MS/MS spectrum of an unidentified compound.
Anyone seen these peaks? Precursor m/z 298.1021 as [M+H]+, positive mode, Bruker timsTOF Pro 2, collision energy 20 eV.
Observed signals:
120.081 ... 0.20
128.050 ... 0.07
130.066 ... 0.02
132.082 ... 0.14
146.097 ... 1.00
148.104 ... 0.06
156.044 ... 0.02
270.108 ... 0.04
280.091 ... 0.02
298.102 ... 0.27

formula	C16H15N3OS
smiles	CC(c1nc(-c2cccs2)no1)N1CCc2ccccc21
